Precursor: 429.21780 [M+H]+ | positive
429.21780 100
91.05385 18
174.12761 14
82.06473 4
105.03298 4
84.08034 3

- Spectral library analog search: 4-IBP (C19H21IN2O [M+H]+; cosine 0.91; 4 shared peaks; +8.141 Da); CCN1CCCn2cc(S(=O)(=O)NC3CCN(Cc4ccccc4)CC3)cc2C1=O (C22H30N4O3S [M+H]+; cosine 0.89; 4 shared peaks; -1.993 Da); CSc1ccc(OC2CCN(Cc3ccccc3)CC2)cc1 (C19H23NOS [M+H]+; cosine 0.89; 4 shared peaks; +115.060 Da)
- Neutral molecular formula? C27H28N2O3
- Label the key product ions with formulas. 174.12761 C12H16N+; 91.05385 C7H7+; 82.06473 C5H8N+
- What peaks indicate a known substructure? 105.03298 = benzoyl; 91.05385 = benzyl/tropylium; 84.08034 = tetrahydropyridinium (piperidine type)
- Class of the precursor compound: Benzenoids > Benzene and substituted derivatives > Benzophenones
- Tentative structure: O=C(COc1ccc(C(=O)c2ccccc2)cc1)NC1CCN(Cc2ccccc2)CC1
- Annotated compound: AdipoRon
- Instrument: Orbitrap ID-X
- Which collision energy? NCE 20%
